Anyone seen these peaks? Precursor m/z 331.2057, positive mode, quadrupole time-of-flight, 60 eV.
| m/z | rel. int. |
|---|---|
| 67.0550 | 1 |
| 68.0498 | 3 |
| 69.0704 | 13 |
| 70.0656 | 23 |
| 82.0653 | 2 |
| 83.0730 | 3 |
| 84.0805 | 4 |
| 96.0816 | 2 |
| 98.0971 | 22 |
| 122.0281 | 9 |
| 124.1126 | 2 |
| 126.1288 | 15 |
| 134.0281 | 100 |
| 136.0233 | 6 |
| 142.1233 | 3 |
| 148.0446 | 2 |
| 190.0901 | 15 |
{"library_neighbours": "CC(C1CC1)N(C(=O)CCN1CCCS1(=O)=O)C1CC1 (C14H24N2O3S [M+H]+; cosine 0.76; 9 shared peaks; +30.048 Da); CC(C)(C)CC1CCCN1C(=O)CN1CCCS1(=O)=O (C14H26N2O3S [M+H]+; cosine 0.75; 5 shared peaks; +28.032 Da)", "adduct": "[M+H]+", "formula": "C16H30N2O3S", "fragments": "134.0281 C4H8NO2S+; 98.0971 C6H12N+; 70.0656 C4H8N+", "smiles": "C(CCCC)(C(=O)NC1CCCC(C)C1)N1CCCS1(=O)=O"}
